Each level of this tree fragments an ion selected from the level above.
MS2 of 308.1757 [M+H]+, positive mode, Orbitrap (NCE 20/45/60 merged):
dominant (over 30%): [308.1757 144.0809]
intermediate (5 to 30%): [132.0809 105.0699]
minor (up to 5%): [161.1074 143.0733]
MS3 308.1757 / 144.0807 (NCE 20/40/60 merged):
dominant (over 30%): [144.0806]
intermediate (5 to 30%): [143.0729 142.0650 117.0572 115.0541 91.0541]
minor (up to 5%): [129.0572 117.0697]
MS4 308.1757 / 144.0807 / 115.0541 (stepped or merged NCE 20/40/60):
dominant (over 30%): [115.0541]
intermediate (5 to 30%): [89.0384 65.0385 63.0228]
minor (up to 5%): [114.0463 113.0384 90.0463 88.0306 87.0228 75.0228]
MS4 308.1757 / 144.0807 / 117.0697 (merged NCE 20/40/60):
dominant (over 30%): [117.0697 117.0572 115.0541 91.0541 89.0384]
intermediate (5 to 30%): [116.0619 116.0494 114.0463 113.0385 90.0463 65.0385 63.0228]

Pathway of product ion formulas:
C19H22N3O+, minus C9H12N2O gives C10H10N+, minus CH3N gives C9H7+
C19H22N3O+, minus C9H12N2O gives C10H10N+, minus CHN gives C9H9+
formula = C19H21N3O
smiles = CC(NC(=O)N1CCC2Cc3ncccc3C21)c1ccccc1
